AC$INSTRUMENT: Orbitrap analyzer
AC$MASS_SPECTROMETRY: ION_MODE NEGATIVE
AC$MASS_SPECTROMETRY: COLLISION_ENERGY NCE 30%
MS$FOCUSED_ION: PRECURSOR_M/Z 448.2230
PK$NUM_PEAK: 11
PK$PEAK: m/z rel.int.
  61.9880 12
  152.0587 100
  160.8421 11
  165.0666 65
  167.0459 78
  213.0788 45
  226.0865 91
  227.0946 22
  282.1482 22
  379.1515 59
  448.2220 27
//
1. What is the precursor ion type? [M-H]-
2. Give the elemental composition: C26H31N3O4
3. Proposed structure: C=CC(C)(C)C1(CC2NC(=O)C3CCCN3C2=O)C(=O)Nc2cc3c(cc21)C=CC(C)(C)O3
4. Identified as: Asperversiamide H
